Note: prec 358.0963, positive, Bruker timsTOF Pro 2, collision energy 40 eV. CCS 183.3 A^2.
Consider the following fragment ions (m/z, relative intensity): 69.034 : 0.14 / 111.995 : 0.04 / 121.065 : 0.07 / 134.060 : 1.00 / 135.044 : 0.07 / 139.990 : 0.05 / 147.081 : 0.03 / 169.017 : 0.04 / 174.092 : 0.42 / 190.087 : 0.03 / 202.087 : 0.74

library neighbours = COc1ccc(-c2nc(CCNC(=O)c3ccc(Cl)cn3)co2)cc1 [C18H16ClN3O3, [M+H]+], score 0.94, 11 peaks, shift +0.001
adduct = [M+H]+
candidate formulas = C15H17ClFN3O4 (-0.4 ppm), C18H16ClN3O3 (+2.8 ppm), C9H21ClN7O2PS (-3.7 ppm); 102 CHNOPSFCl formulas within 10 ppm
formula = C18H16ClN3O3
fragments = 202.087 C12H12NO2+, 174.092 C11H12NO+, 134.060 C8H8NO+
smiles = COc1ccc(-c2nc(CCNC(=O)c3cc(Cl)ccn3)co2)cc1
